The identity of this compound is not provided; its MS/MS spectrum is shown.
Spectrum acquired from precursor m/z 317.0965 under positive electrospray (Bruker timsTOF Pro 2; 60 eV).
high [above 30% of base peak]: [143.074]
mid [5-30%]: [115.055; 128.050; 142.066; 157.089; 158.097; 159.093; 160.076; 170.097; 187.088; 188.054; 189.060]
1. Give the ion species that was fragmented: [M+H]+
2. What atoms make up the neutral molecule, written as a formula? C16H16N2O3S
3. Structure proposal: c1(C(=O)NC2(C(=O)O)CCSC2)cc(C)nc2ccccc12
